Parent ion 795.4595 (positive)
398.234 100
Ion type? [2M+H]+. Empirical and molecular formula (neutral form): C24H31NO4. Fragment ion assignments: 398.234 C24H32NO4+. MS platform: Bruker timsTOF Pro 2. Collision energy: 20 eV. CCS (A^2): 289.7.
